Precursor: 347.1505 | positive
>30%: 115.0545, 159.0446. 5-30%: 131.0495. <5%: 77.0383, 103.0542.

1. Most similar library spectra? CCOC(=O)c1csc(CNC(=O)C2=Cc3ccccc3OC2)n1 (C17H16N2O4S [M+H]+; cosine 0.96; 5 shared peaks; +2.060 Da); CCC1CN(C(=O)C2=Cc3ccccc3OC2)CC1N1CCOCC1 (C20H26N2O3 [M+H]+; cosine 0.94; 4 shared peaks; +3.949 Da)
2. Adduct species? [M+H]+
3. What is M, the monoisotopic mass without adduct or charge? 346.1430
4. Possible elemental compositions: C20H18N4O2 (+0.7 ppm), C16H23FO7 (+1.3 ppm), C10H16F2N10O2 (+1.9 ppm), C11H26N2O8S (+6.5 ppm), C9H26N6O4S2 (-7.1 ppm); 72 CHNOPSFCl formulas within 10 ppm
5. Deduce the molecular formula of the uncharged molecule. C20H18N4O2
6. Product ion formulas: 159.0446 C10H7O2+; 131.0495 C9H7O+; 115.0545 C9H7+
7. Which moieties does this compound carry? amide; nitrile; benzene ring; pyridine; piperazine
8. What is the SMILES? N#Cc1ccnc(N2CCN(C(=O)C3=Cc4ccccc4OC3)CC2)c1
9. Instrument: Bruker timsTOF Pro 2
10. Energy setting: 40 eV
11. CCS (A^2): 183.2
